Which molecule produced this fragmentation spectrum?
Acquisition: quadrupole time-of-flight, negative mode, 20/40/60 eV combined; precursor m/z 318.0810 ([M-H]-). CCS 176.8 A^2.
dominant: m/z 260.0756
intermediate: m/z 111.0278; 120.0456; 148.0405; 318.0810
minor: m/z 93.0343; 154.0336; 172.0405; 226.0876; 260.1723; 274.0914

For [M-H]- the neutral molecule weighs 318.0810 + 1.0073 = 319.0883.
Neutral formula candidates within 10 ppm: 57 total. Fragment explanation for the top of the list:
C9H17N7O2S2 -0.7 ppm, 94%
C16H17NO4S +1.4 ppm, 98%
C11H18ClN5O2S +4.1 ppm, 94%
C10H18N5O3PS +4.6 ppm, 95%
C9H14FN7O3S +6.2 ppm, 96%
With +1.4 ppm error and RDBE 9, C16H17NO4S fits the fragments better than the alternatives.
Which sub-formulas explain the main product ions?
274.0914 C15H16NO2S-, loss of carbon dioxide (CO2)
260.0756 C14H14NO2S-, loss of C2H2O2
154.0336 C7H8NOS-, loss of C9H8O3
148.0405 C8H6NO2-, loss of C8H10O2S
120.0456 C7H6NO-, loss of C9H10O3S
111.0278 C6H7S-, loss of C10H9NO4
Which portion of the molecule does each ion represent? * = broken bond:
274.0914 *COc1cccc(CNC(=O)c2csc(C)c2C)c1
260.0756 *Oc1cccc(CNC(=O)c2csc(C)c2C)c1
154.0336 *NC(=O)c1csc(C)c1C
148.0405 *Oc1cccc(CNC(*)=O)c1
Note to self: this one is c1(OCC(=O)O)cccc(CNC(=O)c2csc(C)c2C)c1, C16H17NO4S.
